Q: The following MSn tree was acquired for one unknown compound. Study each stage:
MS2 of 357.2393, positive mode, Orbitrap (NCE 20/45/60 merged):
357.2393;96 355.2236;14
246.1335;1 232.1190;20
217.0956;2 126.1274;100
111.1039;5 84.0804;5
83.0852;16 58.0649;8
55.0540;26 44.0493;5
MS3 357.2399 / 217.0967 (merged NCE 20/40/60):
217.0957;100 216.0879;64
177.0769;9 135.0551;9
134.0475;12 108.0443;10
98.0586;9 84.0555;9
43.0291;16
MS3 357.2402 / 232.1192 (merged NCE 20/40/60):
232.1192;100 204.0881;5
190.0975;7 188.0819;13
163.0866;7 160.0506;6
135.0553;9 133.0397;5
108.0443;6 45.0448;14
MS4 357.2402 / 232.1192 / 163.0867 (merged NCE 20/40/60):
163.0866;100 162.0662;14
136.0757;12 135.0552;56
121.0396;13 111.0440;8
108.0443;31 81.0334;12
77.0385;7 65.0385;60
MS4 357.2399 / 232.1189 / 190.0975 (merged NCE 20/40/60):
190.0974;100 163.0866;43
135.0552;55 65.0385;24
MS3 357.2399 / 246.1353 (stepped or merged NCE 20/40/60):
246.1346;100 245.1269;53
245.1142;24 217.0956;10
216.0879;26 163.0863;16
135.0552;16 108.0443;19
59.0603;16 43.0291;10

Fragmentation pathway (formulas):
C19H29N6O+, minus C9H18N gives C10H11N5O+
C19H29N6O+, minus C8H15N gives C11H14N5O+, minus CH2N2 gives C10H12N3O+
C19H29N6O+, minus C7H13N gives C12H16N5O+
1. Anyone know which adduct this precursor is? [M+H]+
2. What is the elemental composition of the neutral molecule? C19H28N6O
3. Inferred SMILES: CCOc1ccc(Nc2nc(N)nc(CN3CC(C)CC(C)C3)n2)cc1
